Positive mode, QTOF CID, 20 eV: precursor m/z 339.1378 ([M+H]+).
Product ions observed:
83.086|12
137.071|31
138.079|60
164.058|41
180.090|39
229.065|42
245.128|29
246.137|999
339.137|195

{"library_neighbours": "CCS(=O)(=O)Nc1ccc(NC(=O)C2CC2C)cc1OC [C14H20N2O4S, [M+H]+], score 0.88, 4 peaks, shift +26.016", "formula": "C16H22N2O4S", "fragments": "246.137 C14H18N2O2+, 229.065 C9H13N2O3S+, 180.090 C9H12N2O2+, 164.058 C8H8N2O2+, 138.079 C7H10N2O+, 137.071 C7H9N2O+", "smiles": "CCS(=O)(=O)Nc1ccc(NC(=O)CC2C=CCC2)cc1OC"}
